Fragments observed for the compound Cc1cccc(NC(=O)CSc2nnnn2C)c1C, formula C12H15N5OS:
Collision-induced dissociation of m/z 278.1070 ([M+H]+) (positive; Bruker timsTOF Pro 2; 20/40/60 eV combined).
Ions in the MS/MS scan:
#m/e	Relative	ion
91.0542	0.18	C7H7+
93.0575	0.16
106.0653	0.21	C7H8N+
108.0810	0.46	C7H10N+
120.0806	0.12	C8H10N+
152.0532	1.00	C8H10NS+
157.0183	0.19	C4H5N4OS+
160.0763	0.19	C10H10NO+
